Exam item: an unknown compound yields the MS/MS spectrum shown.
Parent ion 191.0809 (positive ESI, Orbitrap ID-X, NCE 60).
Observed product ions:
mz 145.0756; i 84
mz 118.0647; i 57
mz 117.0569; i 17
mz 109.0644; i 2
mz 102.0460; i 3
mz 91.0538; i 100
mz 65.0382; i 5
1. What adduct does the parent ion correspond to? [M+H]+
2. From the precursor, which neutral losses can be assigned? CH2O2 (formic acid (or H2O + CO)) to 145.0756
3. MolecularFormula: C10H10N2O2
4. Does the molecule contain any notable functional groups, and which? carboxylic acid, benzene ring, pyrazole
5. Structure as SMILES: Cn1nc(CC(=O)O)c2ccccc21
